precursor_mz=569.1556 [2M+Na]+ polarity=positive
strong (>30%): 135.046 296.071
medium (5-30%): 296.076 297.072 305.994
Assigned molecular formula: C12H16FNO3S
Structure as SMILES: Cc1cc(S(=O)(=O)N(CCO)C2CC2)ccc1F
Library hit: N-cyclopropyl-4-fluoro-N-(2-hydroxyethyl)-3-methylbenzene-1-sulfonamide
Which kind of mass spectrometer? Bruker timsTOF Pro 2
Collision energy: 40 eV
Collision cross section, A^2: 230.4
